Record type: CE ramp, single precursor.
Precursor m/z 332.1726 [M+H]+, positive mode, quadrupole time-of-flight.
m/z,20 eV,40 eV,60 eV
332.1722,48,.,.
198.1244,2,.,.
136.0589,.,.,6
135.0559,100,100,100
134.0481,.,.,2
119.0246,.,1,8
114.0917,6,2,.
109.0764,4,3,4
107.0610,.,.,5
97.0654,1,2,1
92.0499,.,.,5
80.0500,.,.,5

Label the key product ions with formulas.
135.0559 C7H7N2O+
Which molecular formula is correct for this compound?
C16H21N5O3
Resolved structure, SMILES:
Cc1ccc(NC(=O)NC(c2nc(C)no2)C2CCOCC2)cn1
Compound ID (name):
1-[(3-methyl-1,2,4-oxadiazol-5-yl)(oxan-4-yl)methyl]-3-(6-methylpyridin-3-yl)urea
